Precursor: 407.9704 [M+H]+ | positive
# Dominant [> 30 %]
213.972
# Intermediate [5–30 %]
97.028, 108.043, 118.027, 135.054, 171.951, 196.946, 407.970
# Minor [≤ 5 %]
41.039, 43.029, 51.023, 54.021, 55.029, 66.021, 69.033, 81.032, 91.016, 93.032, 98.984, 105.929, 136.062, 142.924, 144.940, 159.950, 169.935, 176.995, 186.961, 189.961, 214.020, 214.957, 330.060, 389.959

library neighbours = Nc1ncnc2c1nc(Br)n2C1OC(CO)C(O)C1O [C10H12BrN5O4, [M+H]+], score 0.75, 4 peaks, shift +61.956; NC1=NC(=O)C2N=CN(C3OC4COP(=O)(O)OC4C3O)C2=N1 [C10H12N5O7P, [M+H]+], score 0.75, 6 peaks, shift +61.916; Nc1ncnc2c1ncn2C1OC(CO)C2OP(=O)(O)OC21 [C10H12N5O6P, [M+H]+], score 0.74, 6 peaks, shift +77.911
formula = C10H11BrN5O6P
fragments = 213.972 C5H5BrN5+; 196.946 C5H2BrN4+; 135.054 C5H5N5+; 98.984 H4O4P+; 97.028 C5H5O2+
smiles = Nc1ncnc2c1nc(Br)n2C1OC2COP(=O)(O)OC2C1O
name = 8-Br-cAMP
instrument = Orbitrap ID-X, MSn scans merged into one pseudo-MS2
collision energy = stepped or merged NCE 20/30/40/60
